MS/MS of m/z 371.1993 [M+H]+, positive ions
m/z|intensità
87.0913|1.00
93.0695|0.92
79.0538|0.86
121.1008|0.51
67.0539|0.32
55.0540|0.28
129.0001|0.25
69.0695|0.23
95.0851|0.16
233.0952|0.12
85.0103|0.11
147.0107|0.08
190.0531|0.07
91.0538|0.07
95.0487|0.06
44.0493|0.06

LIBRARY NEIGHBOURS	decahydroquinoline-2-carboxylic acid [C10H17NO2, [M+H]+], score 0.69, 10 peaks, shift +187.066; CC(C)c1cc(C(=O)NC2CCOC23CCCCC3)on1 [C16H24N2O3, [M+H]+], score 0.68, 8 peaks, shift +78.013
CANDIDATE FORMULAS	C15H28F2N2O6 (+1.3 ppm), C18H30N2O4S (-1.6 ppm), C19H31FN2S2 (+2.0 ppm); 32 CHNOPSFCl formulas within 5 ppm
FORMULA	C18H30N2O4S
FRAGMENTS	93.0695 C7H9+, 87.0913 C4H11N2+, 79.0538 C6H7+
SMILES	C1C(C(=O)N2CCN(C(=O)CCC3CCCCC3)CC2)CCS1(=O)=O
INSTRUMENT	Orbitrap ID-X
COLLISION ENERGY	NCE 60
